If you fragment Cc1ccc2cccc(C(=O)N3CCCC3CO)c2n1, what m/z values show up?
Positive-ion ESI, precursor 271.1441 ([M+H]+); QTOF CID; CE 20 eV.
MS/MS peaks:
mz:271.1453 int:8 = C16H19N2O2+ | mz:253.1344 int:44 = C16H17N2O+ | mz:188.0719 int:100 | mz:170.0608 int:81 = C11H8NO+ | mz:84.0815 int:18 = C5H10N+
CCS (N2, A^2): 161.7
